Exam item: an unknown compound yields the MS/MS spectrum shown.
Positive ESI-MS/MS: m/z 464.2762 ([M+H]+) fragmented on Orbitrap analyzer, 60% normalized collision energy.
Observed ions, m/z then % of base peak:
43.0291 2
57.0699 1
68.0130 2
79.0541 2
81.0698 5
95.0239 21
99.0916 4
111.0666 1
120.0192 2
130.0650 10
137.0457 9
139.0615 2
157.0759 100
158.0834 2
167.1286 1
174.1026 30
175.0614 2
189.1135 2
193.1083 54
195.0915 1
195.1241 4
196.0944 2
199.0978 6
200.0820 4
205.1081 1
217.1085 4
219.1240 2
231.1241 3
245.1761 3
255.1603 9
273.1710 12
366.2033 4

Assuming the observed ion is [M+H]+, M is 464.2762 - 1.0073 = 463.2689 Da.
We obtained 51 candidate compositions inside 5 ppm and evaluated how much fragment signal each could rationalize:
C25H41N3OS2 -0.4 ppm, 92%
C25H33N7O2 -1.4 ppm, 100%
C24H37N3O6 +1.5 ppm, 69%
C22H34FN7O3 -3.9 ppm, 99%
Equal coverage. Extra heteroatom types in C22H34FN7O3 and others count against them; C25H33N7O2 stands (-1.4 ppm, RDBE 13).
MS2 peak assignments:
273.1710 C15H21N4O+, loss of C10H13N3O
255.1603 C15H19N4+, loss of C10H15N3O2
199.0978 C11H11N4+, loss of C14H23N3O2
193.1083 C9H13N4O+, loss of C16H21N3O
174.1026 C10H12N3+, loss of C15H22N4O2
157.0759 C10H9N2+, loss of C15H25N5O2
81.0698 C6H9+, loss of C19H25N7O2
Bond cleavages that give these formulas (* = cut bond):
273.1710 *C(=O)c1cnc(NCCCC)nc1NC1CCC(*)CC1
174.1026 *NCc1ccc(-n2ccnc2)cc1
157.0759 *Cc1ccc(-n2ccnc2)cc1
81.0698 *C1CCC(*)CC1
Note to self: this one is C(CCC)Nc1ncc(C(=O)NCc2ccc(-n3ccnc3)cc2)c(NC2CCC(O)CC2)n1, C25H33N7O2.
Any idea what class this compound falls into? Organoheterocyclic compounds > Azoles > Imidazoles
